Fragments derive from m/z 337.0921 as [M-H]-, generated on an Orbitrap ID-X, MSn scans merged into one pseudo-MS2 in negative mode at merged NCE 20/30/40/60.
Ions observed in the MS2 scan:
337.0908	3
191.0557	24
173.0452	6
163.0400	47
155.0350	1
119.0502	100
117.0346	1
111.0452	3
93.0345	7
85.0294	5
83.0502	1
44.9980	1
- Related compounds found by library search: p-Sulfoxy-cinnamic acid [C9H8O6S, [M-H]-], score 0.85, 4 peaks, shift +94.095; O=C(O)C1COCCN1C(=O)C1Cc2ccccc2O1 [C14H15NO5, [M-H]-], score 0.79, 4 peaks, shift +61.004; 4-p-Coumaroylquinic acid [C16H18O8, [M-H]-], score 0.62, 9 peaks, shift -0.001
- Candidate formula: C16H18O8
- Deduce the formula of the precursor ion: C16H17O8-
- What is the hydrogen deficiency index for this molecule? 8
- Chemotaxonomic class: Alcohols and polyols
- Where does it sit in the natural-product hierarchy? Shikimates and Phenylpropanoids > Phenylpropanoids (C6-C3) > Cinnamic acids and derivatives
- Annotated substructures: carboxylic acid; ester; phenol; alcohol; benzene ring
- What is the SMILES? O=C(C=Cc1ccc(O)cc1)OC1CC(O)(C(=O)O)CC(O)C1O
- Proposed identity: 3-p-coumaroylquinic acid
